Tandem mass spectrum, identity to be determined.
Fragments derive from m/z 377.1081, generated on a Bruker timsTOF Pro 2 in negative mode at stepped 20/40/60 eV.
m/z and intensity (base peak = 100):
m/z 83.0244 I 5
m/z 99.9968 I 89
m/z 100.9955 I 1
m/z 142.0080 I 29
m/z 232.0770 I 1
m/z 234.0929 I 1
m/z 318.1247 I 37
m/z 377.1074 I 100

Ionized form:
[M-H]-
Which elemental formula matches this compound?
C20H18N4O2S
Detected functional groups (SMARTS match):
amide, methoxy, benzene ring, indole
Deduced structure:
COc1ccc(-c2[nH]c3ccccc3c2CCC(=O)Nc2nncs2)cc1
